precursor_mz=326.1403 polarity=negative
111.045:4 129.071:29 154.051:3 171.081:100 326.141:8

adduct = [M-H]-
candidate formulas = C14H24F3NO2S (-1.2 ppm), C19H21NO4 (+1.6 ppm), C11H25N3O6S (+3.6 ppm); 39 CHNOPSFCl formulas within 10 ppm
formula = C19H21NO4
fragments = 171.081 C12H11O-; 154.051 C7H8NO3-; 129.071 C10H9-; 111.045 C6H7O2-
rdbe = 10
smiles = Cc1oc(-c2ccccc2)c(C(=O)NC2CCC(C(=O)O)C2)c1C
instrument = Bruker timsTOF Pro 2
collision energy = 40 eV
ccs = 185.8
